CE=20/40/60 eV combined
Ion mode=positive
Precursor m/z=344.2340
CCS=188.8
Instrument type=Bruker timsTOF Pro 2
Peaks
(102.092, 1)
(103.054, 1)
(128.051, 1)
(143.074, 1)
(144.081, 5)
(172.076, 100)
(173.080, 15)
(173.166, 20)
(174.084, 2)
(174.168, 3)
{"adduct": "[M+H]+", "formula": "C20H29N3O2", "smiles": "CCC1CN(Cc2ccc(O)c3nc(C)ccc23)CCN1CCOC"}
